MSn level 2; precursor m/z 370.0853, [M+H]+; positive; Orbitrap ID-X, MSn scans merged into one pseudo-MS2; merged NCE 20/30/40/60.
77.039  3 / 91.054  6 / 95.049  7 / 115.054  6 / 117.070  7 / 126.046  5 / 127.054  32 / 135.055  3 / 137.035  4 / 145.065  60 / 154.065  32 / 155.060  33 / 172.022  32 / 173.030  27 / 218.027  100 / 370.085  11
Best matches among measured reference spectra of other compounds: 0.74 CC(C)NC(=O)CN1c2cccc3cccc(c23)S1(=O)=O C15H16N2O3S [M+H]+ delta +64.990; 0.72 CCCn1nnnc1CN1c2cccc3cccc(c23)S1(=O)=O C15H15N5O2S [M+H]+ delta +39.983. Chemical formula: C18H15N3O4S. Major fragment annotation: 218.027 C11H8NO2S+; 173.030 C10H7NS+; 172.022 C10H6NS+; 154.065 C11H8N+; 137.035 C6H5N2O2+; 135.055 C7H7N2O+; 127.054 C10H7+; 126.046 C10H6+. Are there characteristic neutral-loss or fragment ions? 77.039 = phenyl. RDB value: 13. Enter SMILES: COc1ncccc1NC(=O)CN1c2cccc3cccc(c23)S1(=O)=O.
